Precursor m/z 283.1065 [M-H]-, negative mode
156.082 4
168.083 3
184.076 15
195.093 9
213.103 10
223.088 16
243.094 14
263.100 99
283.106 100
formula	C14H15F3N2O
fragments	263.100 C14H13F2N2O-; 243.094 C14H12FN2O-; 223.088 C14H11N2O-; 213.103 C13H13N2O-; 195.093 C13H11N2-; 184.076 C12H10NO-; 156.082 C11H10N-
neutral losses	FH (hydrogen fluoride) to 263.100
rdbe	7
smiles	O=C(CCCc1c[nH]c2ccccc12)NCC(F)(F)F
name	4-(1H-indol-3-yl)-N-(2,2,2-trifluoroethyl)butanamide
instrument	Bruker timsTOF Pro 2
collision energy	20 eV
ccs	154.9
